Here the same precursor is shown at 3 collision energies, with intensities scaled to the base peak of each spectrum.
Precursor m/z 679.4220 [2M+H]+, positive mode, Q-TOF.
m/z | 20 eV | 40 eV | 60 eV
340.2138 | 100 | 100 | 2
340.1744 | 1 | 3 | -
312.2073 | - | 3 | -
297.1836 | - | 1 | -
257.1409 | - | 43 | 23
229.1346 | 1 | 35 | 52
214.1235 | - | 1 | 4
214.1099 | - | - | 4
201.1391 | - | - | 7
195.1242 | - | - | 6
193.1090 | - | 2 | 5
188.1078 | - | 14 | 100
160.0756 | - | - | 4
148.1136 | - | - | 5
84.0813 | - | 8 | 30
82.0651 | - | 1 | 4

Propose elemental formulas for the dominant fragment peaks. 340.2138 C19H26N5O+, 257.1409 C14H17N4O+, 84.0813 C5H10N+
Formula: C19H25N5O
Top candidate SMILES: Cc1ccc2c(c1)N(C(=O)c1nnn(C3CCNCC3)c1C)CCC2
